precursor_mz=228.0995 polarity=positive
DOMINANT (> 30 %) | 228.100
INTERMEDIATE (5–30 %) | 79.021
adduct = [M+Na]+
neutral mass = 205.1103
candidate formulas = C12H15NO2 (0.0 ppm), C5H15N7S (-3.3 ppm), C7H16ClN5 (+4.2 ppm)
formula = C12H15NO2
instrument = Orbitrap ID-X
collision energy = NCE 30
